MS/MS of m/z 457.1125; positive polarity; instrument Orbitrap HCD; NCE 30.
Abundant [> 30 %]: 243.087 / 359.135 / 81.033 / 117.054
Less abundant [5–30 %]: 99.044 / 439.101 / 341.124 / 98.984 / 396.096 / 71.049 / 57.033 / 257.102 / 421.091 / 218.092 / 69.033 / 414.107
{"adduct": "[M+H]+", "formula": "C17H21N4O9P", "np_class": "Alkaloids; Pseudoalkaloids; pteridine alkaloids", "smiles": "Cc1cc2nc3c(=O)[nH]c(=O)nc-3n(CC(O)C(O)C(O)COP(=O)(O)O)c2cc1C", "name": "flavin mononucleotide", "main_genus": "Homo"}
